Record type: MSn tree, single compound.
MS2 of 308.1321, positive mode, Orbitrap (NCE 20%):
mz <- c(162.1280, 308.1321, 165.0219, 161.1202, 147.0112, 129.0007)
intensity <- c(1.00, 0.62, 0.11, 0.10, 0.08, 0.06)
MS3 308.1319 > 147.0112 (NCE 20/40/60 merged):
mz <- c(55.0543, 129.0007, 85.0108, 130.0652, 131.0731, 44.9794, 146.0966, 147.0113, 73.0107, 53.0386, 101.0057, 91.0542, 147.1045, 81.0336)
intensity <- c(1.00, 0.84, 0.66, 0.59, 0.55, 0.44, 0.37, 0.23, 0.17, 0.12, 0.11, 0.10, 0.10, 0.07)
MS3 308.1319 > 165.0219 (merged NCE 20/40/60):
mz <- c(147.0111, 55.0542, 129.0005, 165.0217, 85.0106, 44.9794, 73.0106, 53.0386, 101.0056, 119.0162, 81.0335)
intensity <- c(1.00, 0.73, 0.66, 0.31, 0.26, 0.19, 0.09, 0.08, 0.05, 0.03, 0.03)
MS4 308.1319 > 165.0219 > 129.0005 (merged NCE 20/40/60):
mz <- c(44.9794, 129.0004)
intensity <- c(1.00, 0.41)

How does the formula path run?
C16H22NO3S+ -(C11H15N)-> C5H7O3S+
Identify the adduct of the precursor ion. [M+H]+. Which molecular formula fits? C16H21NO3S. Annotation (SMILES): Cc1cc(C)c2c(c1)N(C(=O)C1CCS(=O)(=O)C1)CCC2.
